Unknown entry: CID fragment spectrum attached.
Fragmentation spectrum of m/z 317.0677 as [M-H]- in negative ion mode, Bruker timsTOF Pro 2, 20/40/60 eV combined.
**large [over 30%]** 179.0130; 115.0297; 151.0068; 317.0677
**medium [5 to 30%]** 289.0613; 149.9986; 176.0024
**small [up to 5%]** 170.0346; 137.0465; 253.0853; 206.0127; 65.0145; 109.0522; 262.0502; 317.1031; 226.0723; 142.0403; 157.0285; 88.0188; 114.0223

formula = C12H11ClN8O
smiles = Cn1cnnc1CNC(=O)c1ccc(-n2cnnn2)cc1Cl
